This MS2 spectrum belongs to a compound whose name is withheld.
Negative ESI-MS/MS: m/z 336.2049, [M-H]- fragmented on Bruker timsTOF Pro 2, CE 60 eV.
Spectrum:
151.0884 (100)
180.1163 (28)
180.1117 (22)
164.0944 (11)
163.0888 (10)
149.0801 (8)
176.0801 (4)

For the [M-H]- case the neutral comes to 336.2049 + 1.0073 = 337.2122 Da.
Of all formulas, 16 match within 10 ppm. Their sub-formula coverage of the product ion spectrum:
C13H28FN5O4 -1.1 ppm, 94%
C16H27N5O3 +2.3 ppm, 100%
C10H28N9O2P +5.4 ppm, 94%
C11H25F2N9O -8.4 ppm, 89%
In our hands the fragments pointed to C16H27N5O3: +2.3 ppm, RDBE 6.
Product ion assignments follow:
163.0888 C9H11N2O-, loss of C7H15N3O2
151.0884 C8H11N2O-, loss of C8H15N3O2
Interpreted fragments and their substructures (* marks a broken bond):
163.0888 *Cc1c(CC)c(CC)n[nH]c1=O
151.0884 *c1c(CC)c(CC)n[nH]c1=O
Solution: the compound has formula C16H27N5O3 and SMILES CCc1n[nH]c(=O)c(CNC(=O)NCCN2CCOCC2)c1CC.
